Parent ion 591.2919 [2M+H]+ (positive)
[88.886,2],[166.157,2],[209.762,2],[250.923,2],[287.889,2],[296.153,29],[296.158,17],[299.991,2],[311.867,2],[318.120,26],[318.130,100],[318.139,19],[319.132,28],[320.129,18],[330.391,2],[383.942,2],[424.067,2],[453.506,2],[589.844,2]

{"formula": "C16H17N5O", "fragments": "296.153 C16H18N5O+", "instrument": "Bruker timsTOF Pro 2", "collision_energy": "20 eV", "ccs": "258.1"}
